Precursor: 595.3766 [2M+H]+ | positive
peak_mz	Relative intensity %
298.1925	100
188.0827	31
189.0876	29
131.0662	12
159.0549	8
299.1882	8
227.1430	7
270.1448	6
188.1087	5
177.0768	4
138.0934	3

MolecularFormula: C18H23N3O. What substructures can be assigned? amide, benzene ring, imidazole. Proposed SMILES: CC(C)C1N(C(=O)c2cccc3ncn(C)c23)CC12CCC2. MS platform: Bruker timsTOF Pro 2. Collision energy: 60 eV. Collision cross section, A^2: 257.6.
